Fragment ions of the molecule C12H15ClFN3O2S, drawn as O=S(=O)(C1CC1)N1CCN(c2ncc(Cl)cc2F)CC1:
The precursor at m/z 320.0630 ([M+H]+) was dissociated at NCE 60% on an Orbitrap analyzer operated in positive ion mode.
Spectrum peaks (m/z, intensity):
moz = 68.049 RelativeIntensity = 100 ann = C4H6N+
moz = 147.012 RelativeIntensity = 86 ann = C5H5ClFN2+
moz = 69.057 RelativeIntensity = 36 ann = C4H7N+
moz = 171.012 RelativeIntensity = 15 ann = C7H5ClFN2+
moz = 173.028 RelativeIntensity = 10 ann = C7H7ClFN2+
moz = 200.039 RelativeIntensity = 7 ann = C8H8ClFN3+
moz = 159.012 RelativeIntensity = 6 ann = C6H5ClFN2+
moz = 132.001 RelativeIntensity = 6 ann = C5H4ClFN+
moz = 146.004 RelativeIntensity = 5
moz = 160.020 RelativeIntensity = 3
moz = 158.017 RelativeIntensity = 3 ann = C7H6ClFN+
moz = 157.009 RelativeIntensity = 3
moz = 56.049 RelativeIntensity = 2 ann = C3H6N+
